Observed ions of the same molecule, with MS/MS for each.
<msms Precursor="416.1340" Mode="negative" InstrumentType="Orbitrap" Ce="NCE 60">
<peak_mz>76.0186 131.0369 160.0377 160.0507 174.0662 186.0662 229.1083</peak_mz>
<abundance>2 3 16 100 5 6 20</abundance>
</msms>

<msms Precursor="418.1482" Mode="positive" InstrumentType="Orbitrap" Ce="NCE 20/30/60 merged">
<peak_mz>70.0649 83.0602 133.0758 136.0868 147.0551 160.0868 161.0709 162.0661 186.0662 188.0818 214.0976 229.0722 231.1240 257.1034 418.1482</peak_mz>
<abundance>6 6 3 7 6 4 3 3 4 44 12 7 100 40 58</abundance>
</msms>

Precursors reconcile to 417.1413 from 416.1340 as [M-H]-, 417.1409 from 418.1482 as [M+H]+.
Formula: C20H18F3N5O2
Fragments: from the [M+H]+ precursor, 257.1034 C13H13N4O2+, 231.1240 C12H15N4O+, 229.0722 C11H9N4O2+, 214.0976 C12H12N3O+, 188.0818 C10H10N3O+
Smiles: O=C(Nc1ccc(C(F)(F)F)cc1)N1CCN(c2ccc(-c3ccco3)nn2)CC1
